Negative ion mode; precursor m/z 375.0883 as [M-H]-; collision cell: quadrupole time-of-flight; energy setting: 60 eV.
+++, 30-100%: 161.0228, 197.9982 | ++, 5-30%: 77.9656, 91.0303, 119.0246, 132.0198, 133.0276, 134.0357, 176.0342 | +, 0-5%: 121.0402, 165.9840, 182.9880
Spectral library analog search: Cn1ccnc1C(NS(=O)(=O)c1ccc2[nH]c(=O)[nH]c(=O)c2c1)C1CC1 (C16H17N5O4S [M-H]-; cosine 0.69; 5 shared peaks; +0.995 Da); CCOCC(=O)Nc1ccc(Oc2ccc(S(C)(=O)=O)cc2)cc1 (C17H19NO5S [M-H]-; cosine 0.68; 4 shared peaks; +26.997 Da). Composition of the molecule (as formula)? C15H16N6O4S. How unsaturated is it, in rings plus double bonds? 11. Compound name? N-({5H,6H,7H,8H-imidazo[1,2-a]pyridin-2-yl}methyl)-2,4-dioxo-1H,2H,3H,4H-pyrido[2,3-d]pyrimidine-6-sulfonamide. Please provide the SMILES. O=c1[nH]c(=O)c2cc(S(=O)(=O)NCc3cn4c(n3)CCCC4)cnc2[nH]1.
